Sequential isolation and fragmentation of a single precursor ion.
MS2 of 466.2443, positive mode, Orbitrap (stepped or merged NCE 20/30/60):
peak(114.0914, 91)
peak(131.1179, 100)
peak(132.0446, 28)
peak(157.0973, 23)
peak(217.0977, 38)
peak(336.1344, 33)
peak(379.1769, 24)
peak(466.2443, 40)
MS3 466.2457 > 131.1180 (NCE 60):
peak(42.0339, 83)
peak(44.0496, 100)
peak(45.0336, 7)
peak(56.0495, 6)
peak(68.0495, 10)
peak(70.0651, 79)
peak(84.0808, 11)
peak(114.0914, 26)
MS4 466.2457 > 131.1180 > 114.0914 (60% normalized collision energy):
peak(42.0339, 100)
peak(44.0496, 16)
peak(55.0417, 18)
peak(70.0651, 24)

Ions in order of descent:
C25H32N5O4+ -(C19H17N3O3)-> C6H15N2O+ -(H3N)-> C6H12NO+
Ionized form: [M+H]+
Molecular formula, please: C25H31N5O4
Assigned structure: O=C(NCCN1CCOCC1)Nc1ccc(C(=O)C=Cc2cccc(N3CCOCC3)n2)cc1
